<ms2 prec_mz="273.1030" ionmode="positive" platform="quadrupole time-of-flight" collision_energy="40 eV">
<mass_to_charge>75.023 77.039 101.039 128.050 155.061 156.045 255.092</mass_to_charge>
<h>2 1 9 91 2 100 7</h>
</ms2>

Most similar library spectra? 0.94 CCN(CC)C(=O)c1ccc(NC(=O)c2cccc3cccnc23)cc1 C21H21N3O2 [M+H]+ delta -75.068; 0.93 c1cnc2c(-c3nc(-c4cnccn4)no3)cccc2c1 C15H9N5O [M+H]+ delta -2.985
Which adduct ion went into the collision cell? [M+H]+
Give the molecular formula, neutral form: C18H12N2O
Determine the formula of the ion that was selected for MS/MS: C18H13N2O+
What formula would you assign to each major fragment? 255.092 C18H11N2+, 156.045 C10H6NO+, 128.050 C9H6N+, 101.039 C8H5+
Which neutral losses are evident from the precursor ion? H2O (water) to 255.092
What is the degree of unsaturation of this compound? 14
Report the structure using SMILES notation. C#Cc1cccc(NC(=O)c2cccc3cccnc23)c1
